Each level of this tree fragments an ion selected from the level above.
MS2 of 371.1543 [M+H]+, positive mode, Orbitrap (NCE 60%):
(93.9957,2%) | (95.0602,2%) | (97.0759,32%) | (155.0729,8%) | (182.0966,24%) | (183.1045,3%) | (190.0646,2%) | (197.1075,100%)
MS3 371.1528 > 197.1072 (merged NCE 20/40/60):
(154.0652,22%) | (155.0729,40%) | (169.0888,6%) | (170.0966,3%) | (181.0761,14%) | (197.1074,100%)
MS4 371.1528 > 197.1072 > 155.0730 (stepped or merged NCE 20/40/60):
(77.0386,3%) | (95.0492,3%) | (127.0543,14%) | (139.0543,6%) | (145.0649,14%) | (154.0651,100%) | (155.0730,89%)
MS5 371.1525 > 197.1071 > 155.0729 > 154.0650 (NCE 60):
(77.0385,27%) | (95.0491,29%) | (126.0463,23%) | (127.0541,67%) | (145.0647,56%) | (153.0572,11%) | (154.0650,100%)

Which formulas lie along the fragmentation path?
C19H23N4O2S+ -(C6H10N2O2S)-> C13H13N2+ -(C2H4N)-> C11H9N+ -(H)-> C11H8N+
1. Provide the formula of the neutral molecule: C19H22N4O2S
2. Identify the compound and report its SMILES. Cc1cnn(C)c1S(=O)(=O)N(C)C(C)c1cccc(-c2ccncc2)c1
